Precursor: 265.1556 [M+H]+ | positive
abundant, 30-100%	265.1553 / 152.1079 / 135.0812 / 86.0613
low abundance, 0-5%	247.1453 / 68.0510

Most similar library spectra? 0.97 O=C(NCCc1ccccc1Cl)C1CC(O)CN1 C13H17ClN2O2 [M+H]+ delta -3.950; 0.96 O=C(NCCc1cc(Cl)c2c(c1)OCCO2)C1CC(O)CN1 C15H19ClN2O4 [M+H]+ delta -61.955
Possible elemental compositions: C12H25O4P (-2.7 ppm), C14H20N2O3 (+3.5 ppm), C8H21N6O2P (+7.4 ppm); 12 CHNOPSFCl formulas within 10 ppm
Predicted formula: C14H20N2O3
What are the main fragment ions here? 247.1453 C14H19N2O2+; 152.1079 C9H14NO+; 135.0812 C9H11O+; 86.0613 C4H8NO+; 68.0510 C4H6N+
Mass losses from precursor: H2O (water) to 247.1453
What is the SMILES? COc1cccc(CCNC(=O)C2CC(O)CN2)c1
MS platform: Bruker timsTOF Pro 2
Collision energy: 20 eV
